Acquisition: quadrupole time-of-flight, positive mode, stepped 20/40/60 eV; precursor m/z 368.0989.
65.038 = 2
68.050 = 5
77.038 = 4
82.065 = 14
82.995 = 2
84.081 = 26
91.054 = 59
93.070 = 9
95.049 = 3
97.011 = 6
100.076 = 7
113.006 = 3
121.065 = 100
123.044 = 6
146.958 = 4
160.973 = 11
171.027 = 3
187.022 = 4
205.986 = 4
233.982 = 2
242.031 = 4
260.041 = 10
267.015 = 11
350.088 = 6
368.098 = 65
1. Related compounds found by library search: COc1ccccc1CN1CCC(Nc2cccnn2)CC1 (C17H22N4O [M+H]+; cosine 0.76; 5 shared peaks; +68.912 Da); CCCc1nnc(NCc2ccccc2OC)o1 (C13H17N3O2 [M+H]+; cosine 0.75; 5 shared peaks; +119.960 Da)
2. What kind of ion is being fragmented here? [M+H]+
3. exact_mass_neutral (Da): 367.0912
4. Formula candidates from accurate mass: C17H21NO4S2 (+1.2 ppm), C10H10F5N9O (-3.3 ppm), C17H18FNO5S (+7.2 ppm), C13H19ClFN3O6 (-8.2 ppm); 118 CHNOPSFCl formulas within 10 ppm
5. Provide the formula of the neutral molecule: C17H21NO4S2
6. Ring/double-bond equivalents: 8
7. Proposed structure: COc1ccccc1COC1CCN(S(=O)(=O)c2ccsc2)CC1
